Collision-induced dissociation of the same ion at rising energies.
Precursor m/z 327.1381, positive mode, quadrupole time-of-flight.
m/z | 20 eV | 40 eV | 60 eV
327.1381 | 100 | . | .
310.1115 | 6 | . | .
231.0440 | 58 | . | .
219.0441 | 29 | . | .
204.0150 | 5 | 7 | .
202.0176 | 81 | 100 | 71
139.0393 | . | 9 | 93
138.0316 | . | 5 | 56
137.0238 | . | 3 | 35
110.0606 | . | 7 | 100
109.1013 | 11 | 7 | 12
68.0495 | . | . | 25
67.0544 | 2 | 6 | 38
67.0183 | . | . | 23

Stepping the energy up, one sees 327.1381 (C15H23N2O4S+) lose its lead to 110.0606 (C6H8NO+).
What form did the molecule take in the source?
[M+H]+
Molecular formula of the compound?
C15H22N2O4S
Predicted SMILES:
Cc1oc(C)c(S(N)(=O)=O)c1C(=O)NCCC1=CCCCC1
